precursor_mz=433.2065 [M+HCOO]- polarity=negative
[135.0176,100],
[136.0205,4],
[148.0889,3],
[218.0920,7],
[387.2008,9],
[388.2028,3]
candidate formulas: C18H27F3N4O2 (-0.8 ppm), C17H32ClF3N2O2 (-5.5 ppm), C13H28N10O2S (-8.9 ppm); 69 CHNOPSFCl formulas within 10 ppm
formula: C18H27F3N4O2
smiles: C(=O)(NC1CC(C)(C)OC1(C)C)N1CCC(n2ccc(C(F)(F)F)n2)CC1
name: N-(2,2,5,5-tetramethyloxolan-3-yl)-4-[3-(trifluoromethyl)-1H-pyrazol-1-yl]piperidine-1-carboxamide
instrument: Bruker timsTOF Pro 2
collision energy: 40 eV
ccs: 204.3
